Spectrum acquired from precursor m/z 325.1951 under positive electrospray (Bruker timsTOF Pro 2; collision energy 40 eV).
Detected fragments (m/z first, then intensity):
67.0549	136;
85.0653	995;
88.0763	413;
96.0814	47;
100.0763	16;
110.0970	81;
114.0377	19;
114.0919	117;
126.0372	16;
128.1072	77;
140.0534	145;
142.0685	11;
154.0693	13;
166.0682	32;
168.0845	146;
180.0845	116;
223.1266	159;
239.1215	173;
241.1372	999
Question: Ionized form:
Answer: [M+H]+
Question: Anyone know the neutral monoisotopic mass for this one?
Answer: 324.1871
Question: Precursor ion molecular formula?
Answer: C17H29N2O2S+
Question: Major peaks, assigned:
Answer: 241.1372 C12H21N2OS+; 239.1215 C12H19N2OS+; 223.1266 C12H19N2S+; 88.0763 C4H10NO+; 85.0653 C5H9O+
Question: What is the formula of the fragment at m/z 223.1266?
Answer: C12H19N2S+
Question: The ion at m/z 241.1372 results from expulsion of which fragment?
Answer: C5H8O
Question: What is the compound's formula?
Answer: C17H28N2O2S
Question: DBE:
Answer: 5
Question: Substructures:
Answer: tertiary amine; piperidine; thiazole
Question: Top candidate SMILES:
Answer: CCc1csc(C2CCCN(CCOC3CCCCO3)C2)n1
Question: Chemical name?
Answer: 3-(4-ethyl-1,3-thiazol-2-yl)-1-[2-(oxan-2-yloxy)ethyl]piperidine
